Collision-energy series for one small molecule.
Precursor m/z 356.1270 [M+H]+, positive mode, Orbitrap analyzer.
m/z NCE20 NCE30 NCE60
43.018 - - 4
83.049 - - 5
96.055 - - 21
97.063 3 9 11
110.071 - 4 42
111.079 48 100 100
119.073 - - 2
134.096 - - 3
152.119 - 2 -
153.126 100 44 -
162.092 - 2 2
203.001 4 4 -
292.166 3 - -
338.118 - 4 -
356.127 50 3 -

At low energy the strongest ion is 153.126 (C8H15N3+), but at high energy 111.079 (C5H9N3+) outgrows it.
1. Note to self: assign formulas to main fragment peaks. 153.126 C8H15N3+; 111.079 C5H9N3+; 110.071 C5H8N3+
2. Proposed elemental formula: C15H21N3O5S
3. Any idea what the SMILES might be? CCCC(C)c1cc(NS(=O)(=O)c2cc(C(=O)OC)oc2C)n[nH]1
4. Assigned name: methyl 5-methyl-4-{[3-(pentan-2-yl)-1H-pyrazol-5-yl]sulfamoyl}furan-2-carboxylate
